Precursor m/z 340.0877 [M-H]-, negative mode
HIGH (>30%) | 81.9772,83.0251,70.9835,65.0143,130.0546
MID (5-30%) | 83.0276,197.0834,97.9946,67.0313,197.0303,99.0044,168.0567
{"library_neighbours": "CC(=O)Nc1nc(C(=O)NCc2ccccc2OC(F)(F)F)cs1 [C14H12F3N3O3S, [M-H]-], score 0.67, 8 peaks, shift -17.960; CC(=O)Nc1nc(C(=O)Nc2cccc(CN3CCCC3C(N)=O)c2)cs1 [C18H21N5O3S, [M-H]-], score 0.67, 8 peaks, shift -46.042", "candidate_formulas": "C17H21Cl2NO2 (+0.1 ppm), C16H15N5O2S (+1.0 ppm), C14H14F3N5S (+8.1 ppm); 79 CHNOPSFCl formulas within 10 ppm", "formula": "C16H15N5O2S", "smiles": "CC(=O)Nc1nc(C(=O)Nc2cccc(Cn3ccnc3)c2)cs1", "instrument": "Bruker timsTOF Pro 2", "collision_energy": "60 eV", "ccs": "190.1"}
